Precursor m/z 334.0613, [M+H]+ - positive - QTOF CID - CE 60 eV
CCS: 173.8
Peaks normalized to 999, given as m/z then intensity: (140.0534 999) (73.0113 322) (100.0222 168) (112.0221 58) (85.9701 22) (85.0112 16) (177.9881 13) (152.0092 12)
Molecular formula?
C11H13F2N5OS2
Structure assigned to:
1-[5-(difluoromethyl)-1,3,4-thiadiazol-2-yl]-3-[2-(5-methyl-1,3-thiazol-2-yl)propan-2-yl]urea
Inferred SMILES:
Cc1cnc(C(C)(C)NC(=O)Nc2nnc(C(F)F)s2)s1
